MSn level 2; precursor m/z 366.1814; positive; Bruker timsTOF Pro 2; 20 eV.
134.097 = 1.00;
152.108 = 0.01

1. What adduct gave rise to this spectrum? [M+H]+
2. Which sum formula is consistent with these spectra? C21H23N3O3
3. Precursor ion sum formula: C21H24N3O3+
4. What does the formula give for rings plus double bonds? 12
5. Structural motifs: ester; methoxy; benzene ring; pyridine; imidazole
6. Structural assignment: COc1cccc(-c2nc(C(=O)OCCCc3cccc(C)n3)c(C)[nH]2)c1
